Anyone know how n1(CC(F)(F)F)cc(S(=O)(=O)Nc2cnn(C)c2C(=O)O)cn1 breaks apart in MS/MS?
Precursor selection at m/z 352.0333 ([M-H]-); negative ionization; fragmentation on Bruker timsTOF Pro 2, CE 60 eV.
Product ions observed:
Product m/z	height	label
88.0073	999
149.0331	773	C5H4F3N2-
108.0130	484
109.0215	355
129.0269	146	C5H3F2N2-
128.0185	136
68.9961	126	CF3-
65.0150	75	C3HN2-
86.0042	64
107.0052	62	C5FN2-
81.0021	48
82.0096	47
212.9955	46	C5H4F3N2O2S-
109.0020	45
121.0141	37
101.0215	32
151.0178	32
155.0300	31
148.0273	29
81.0459	29	C4H5N2-
